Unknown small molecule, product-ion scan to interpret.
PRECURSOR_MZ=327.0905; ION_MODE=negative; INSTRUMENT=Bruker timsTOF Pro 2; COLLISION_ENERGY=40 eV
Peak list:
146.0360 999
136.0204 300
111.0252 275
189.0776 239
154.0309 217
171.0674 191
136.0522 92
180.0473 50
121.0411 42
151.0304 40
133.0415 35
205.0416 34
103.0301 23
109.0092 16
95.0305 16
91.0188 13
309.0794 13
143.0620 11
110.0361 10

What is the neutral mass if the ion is [M-H]-? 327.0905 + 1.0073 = 328.0978 Da.
Even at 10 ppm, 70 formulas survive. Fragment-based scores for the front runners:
C9H13FN10OS -0.2 ppm, 100%
C16H13FN4O3 +1.9 ppm, 100%
C12H12N10S +3.2 ppm, 99%
C10H14FN8O2P +5.0 ppm, 100%
Same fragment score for C16H13FN4O3 and C9H13FN10OS; reported formula C16H13FN4O3 (error +1.9 ppm, RDBE 12).
How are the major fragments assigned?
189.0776 C9H9N4O-, loss of C7H3FO2
180.0473 C9H7FNO2-, loss of C7H5N3O
171.0674 C9H7N4-, loss of C7H5FO3
154.0309 C7H5FNO2-, loss of C9H7N3O
146.0360 C7H4N3O-, loss of C9H8FNO2
136.0204 C7H3FNO-, loss of C9H9N3O2
111.0252 C6H4FO-, loss of C10H8N4O2
Substructures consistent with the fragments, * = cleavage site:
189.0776 *NCCc1noc(-c2ccccn2)n1
180.0473 *CCNC(=O)c1cc(F)ccc1O
154.0309 *NC(=O)c1cc(F)ccc1O
146.0360 *c1noc(-c2ccccn2)n1
Verdict: 5-fluoro-2-hydroxy-N-{2-[5-(pyridin-2-yl)-1,2,4-oxadiazol-3-yl]ethyl}benzamide, formula C16H13FN4O3, SMILES c1cccc(-c2nc(CCNC(=O)c3cc(F)ccc3O)no2)n1.
Isomeric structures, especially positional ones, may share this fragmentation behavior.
